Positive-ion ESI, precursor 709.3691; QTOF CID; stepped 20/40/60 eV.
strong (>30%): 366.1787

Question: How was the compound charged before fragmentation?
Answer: [2M+Na]+
Question: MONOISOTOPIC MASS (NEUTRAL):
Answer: 343.1896
Question: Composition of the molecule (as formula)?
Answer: C19H25N3O3
Question: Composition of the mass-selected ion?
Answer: C38H50N6NaO6+
